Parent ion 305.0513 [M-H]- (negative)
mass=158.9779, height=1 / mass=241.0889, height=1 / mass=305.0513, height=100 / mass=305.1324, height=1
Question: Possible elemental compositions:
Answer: C13H11FN4O2S (-0.3 ppm), C11H5F3N8 (-1.1 ppm), C10H18ClF2O4P (-4.4 ppm); 38 CHNOPSFCl formulas within 5 ppm
Question: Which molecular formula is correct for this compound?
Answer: C13H11FN4O2S
Question: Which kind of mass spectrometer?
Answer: Orbitrap ID-X
Question: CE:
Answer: NCE 20%
